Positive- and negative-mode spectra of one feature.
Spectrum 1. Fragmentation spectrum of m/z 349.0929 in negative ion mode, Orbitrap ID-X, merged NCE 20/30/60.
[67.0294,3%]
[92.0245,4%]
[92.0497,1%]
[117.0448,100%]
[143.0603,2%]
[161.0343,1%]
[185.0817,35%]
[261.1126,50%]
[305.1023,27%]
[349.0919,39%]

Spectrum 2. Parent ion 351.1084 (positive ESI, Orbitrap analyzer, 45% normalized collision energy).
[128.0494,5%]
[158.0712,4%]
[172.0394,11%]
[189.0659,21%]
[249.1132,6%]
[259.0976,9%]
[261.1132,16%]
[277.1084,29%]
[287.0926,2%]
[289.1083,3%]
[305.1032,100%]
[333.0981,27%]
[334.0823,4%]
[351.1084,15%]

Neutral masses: 350.1002 from 349.0929 as [M-H]-, 350.1011 from 351.1084 as [M+H]+.
Molecular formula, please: C18H14N4O4. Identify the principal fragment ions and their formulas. from the [M-H]- precursor, 305.1023 C17H13N4O2-, 261.1126 C16H13N4-, 92.0245 C4H2N3-. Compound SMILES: O=C(O)c1cccc(Nc2ccnc(Nc3cccc(C(=O)O)c3)n2)c1.
